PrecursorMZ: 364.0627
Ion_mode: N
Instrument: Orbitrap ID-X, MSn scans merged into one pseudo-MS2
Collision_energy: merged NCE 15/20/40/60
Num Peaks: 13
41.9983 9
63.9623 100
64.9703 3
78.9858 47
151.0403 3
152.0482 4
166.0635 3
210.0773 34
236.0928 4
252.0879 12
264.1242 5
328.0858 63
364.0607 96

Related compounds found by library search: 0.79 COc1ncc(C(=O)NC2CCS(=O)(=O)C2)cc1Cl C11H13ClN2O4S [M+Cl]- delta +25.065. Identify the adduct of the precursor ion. [M+Cl]-. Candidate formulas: C14H19NO6S (0.0 ppm), C10H16ClN9S (-1.5 ppm), C12H16ClF4N3O (+4.5 ppm); 29 CHNOPSFCl formulas within 5 ppm. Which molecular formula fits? C14H19NO6S. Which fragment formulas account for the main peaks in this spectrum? 328.0858 C14H18NO6S-, 210.0773 C10H12NO4-, 78.9858 CH3O2S-, 63.9623 O2S-, 41.9983 CNO-. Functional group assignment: amide; sulfone; methoxy; benzene ring. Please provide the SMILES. COc1cc(C(=O)NC2CCS(=O)(=O)C2)cc(OC)c1OC.
